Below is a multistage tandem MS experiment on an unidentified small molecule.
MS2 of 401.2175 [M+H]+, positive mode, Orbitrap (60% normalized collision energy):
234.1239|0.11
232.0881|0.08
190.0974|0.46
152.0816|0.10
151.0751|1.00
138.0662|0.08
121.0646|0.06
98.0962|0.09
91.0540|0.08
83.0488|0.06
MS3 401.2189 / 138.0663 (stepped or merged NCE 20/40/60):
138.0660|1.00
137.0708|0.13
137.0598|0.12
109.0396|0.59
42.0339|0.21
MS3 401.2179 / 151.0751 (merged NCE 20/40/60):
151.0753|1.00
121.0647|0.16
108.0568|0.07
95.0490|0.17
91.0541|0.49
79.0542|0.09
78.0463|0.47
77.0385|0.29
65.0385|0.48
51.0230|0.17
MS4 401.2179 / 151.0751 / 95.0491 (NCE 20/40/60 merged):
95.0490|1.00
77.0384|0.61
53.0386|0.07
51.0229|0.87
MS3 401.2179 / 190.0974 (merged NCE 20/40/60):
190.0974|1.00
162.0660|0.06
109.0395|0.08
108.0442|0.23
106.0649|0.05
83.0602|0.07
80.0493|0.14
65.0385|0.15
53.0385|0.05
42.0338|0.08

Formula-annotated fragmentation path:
C21H29N4O4+, minus C15H21NO3 gives C6H8N3O+
C21H29N4O4+, minus C12H18N4O2 gives C9H11O2+, minus C3H4O gives C6H7O+
C21H29N4O4+, minus C11H17NO3 gives C10H12N3O+
Neutral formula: C21H28N4O4
Structure, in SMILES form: C1CN(c2ccnc(OC)n2)CCC1CC(=O)NCc1cc(OC)cc(OC)c1
Assigned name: N-[(3,5-DIMETHOXYPHENYL)METHYL]-2-[1-(2-METHOXYPYRIMIDIN-4-YL)PIPERIDIN-4-YL]ACETAMIDE
